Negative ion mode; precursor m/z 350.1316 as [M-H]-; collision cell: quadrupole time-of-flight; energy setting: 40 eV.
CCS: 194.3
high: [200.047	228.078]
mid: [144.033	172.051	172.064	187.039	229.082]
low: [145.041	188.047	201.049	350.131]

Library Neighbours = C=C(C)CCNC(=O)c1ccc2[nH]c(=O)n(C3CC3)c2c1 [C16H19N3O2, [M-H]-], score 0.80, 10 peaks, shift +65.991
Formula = C20H18FN3O2
Fragments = 228.078 C12H10N3O2-, 200.047 C10H6N3O2-, 172.064 C10H8N2O-
Smiles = O=C(c1ccc2c(c1)[nH]c(=O)n2C1CC1)N1CC(c2ccc(F)cc2)C1
